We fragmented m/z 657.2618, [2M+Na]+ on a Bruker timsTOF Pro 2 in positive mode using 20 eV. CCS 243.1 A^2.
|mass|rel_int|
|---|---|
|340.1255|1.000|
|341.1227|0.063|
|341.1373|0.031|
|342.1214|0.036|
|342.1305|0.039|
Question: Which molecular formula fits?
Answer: C16H19N3O4
